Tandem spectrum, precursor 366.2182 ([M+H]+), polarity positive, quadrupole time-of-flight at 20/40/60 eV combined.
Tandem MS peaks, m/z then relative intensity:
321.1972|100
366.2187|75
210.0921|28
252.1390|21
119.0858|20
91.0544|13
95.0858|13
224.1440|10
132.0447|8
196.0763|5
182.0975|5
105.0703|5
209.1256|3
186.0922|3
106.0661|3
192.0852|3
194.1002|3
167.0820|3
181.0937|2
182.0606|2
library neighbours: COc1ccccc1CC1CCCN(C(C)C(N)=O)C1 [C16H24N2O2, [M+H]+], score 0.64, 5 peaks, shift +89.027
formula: C22H27N3O2
neutral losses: CH3NO (formamide (or NH3 + CO)) to 321.1972
diagnostic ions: 91.0544 = benzyl/tropylium
groups: amide; tertiary amine; benzene ring; pyrrolidine
smiles: c1ccc(NC(=O)C(C)(C)c2ccccc2)cc1CN1CCCC1C(N)=O
